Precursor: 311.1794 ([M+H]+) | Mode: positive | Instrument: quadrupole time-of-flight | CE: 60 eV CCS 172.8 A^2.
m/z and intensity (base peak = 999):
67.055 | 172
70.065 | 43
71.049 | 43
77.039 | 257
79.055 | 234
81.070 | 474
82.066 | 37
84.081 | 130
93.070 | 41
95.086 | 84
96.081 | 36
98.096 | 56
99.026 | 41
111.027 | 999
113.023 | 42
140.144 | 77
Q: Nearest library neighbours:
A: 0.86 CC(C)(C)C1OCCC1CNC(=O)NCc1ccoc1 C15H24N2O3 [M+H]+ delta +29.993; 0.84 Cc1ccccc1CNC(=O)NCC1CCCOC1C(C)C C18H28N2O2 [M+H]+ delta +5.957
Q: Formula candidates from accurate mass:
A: C14H20F2N6 (+1.2 ppm), C16H26N2O2S (+2.0 ppm), C14H28FO4P (+3.9 ppm), C18H27ClO2 (+7.0 ppm); 26 CHNOPSFCl formulas within 10 ppm
Q: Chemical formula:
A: C16H26N2O2S
Q: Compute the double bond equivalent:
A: 5
Q: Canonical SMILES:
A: C1CCN(C(=O)NCCc2ccsc2)C1(CO)CC(C)C
Q: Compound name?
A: 2-(hydroxymethyl)-2-(2-methylpropyl)-N-[2-(thiophen-3-yl)ethyl]pyrrolidine-1-carboxamide
